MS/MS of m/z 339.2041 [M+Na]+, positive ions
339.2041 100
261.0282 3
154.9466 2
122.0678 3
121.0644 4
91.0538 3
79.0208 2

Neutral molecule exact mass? 316.2151. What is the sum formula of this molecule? C19H28N2O2. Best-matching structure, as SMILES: CC(C)(C)C(=O)NCCC(=O)N1CCCC1Cc1ccccc1. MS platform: Orbitrap ID-X. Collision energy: stepped or merged NCE 20/45/60.
